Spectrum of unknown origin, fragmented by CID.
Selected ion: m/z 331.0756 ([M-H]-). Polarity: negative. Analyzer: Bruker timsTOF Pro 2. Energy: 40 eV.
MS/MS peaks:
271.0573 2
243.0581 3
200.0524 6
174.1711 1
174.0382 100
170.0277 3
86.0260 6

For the [M-H]- case the neutral comes to 331.0756 + 1.0073 = 332.0829 Da.
Elemental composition C16H16N2O4S (-0.6 ppm, RDBE 10), picked from 87 formulas within 10 ppm.
Consistent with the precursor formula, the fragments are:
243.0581 C13H11N2OS-, loss of C3H4O3
174.0382 C10H8NS-, loss of C6H7NO4
86.0260 C3H4NO2-, loss of C13H11NO2S
Substructures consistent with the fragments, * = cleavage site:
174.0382 *c1csc(-c2ccc(C)cc2)n1
Name: 4-[2-(4-methylphenyl)-1,3-thiazole-4-carbonyl]morpholine-2-carboxylic acid; Formula: C16H16N2O4S; SMILES: Cc1ccc(-c2nc(C(=O)N3CCOC(C(=O)O)C3)cs2)cc1
